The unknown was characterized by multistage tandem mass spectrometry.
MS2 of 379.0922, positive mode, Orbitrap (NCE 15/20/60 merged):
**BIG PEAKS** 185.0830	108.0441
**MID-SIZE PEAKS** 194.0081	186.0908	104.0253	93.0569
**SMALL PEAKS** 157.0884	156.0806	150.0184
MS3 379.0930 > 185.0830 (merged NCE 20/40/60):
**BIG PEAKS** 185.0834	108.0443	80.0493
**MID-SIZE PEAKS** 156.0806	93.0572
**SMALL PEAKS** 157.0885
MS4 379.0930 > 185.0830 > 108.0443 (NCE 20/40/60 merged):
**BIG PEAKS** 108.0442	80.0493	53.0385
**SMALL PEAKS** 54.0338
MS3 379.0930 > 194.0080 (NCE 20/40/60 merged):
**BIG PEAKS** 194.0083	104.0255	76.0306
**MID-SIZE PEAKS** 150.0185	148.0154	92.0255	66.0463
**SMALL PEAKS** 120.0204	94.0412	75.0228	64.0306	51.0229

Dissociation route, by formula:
C20H15N2O6+ -(C8H4NO5)-> C12H11NO+ -(C6H5)-> C6H6NO+
C20H15N2O6+ -(C12H11NO)-> C8H4NO5+
Give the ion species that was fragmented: [M+H]+
What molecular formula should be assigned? C20H14N2O6
What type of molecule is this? Anilides
Which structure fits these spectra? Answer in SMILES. O=C(Nc1ccc(Oc2ccccc2)cc1)c1cccc([N+](=O)[O-])c1C(=O)O
